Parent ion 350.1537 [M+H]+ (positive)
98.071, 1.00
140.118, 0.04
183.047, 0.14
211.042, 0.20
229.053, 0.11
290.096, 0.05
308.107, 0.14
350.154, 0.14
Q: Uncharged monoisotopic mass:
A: 349.1460
Q: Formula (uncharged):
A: C17H23N3O3S
Q: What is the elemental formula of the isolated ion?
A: C17H24N3O3S+
Q: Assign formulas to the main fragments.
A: 308.107 C14H18N3O3S+, 290.096 C14H16N3O2S+, 211.042 C10H11O3S+, 183.047 C9H11O2S+, 140.118 C7H14N3+, 98.071 C4H8N3+
Q: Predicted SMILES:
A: Cc1cc(NC(=O)CCCS(=O)(=O)c2ccccc2)n(C(C)C)n1
Q: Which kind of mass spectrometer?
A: Orbitrap ID-X
Q: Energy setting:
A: 30% (normalized)
